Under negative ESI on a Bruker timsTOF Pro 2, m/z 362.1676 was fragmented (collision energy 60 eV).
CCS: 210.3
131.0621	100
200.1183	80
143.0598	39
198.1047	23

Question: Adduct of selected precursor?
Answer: [M-H]-
Question: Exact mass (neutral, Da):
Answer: 363.1747
Question: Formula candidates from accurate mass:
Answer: C22H22FN3O (+0.5 ppm), C10H25F3N7O2P (-2.9 ppm), C12H28F2N3O5P (+3.9 ppm); 54 CHNOPSFCl formulas within 10 ppm
Question: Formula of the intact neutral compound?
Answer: C22H22FN3O
Question: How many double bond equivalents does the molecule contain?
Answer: 13
Question: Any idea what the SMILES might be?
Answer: O=C(C1CC1c1ccc(F)cc1)N1CCCC(c2nc3ccccc3[nH]2)C1
Question: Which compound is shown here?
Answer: 2-{1-[2-(4-fluorophenyl)cyclopropanecarbonyl]piperidin-3-yl}-1H-1,3-benzodiazole
